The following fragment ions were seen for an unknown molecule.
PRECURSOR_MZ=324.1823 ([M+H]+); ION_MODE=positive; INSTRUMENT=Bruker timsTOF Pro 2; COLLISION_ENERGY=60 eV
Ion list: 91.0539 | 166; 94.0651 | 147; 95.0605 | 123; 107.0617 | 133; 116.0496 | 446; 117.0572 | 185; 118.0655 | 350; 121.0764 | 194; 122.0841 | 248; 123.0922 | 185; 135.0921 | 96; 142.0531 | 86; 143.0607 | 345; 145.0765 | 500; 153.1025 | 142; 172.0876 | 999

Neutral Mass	323.1746
Precursor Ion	C18H22N5O+
Formula	C18H21N5O
Smiles	Cn1nccc1C1OCCC1CNc1nc2c(cc1C#N)CCC2
